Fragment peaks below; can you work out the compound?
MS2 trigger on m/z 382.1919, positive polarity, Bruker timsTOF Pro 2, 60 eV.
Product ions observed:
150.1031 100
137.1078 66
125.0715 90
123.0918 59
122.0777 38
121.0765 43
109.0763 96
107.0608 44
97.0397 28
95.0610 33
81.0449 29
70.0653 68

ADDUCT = [M+H]+
NEUTRAL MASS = 381.1835
PRECURSOR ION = C17H28N5O3S+
FORMULA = C17H27N5O3S
RDBE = 7
NAME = 4-[(3,5-diethyl-1-methyl-1H-pyrazol-4-yl)sulfonyl]-2-(1-ethyl-1H-pyrazol-4-yl)morpholine
SMILES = CCc1nn(C)c(CC)c1S(=O)(=O)N1CCOC(c2cnn(CC)c2)C1
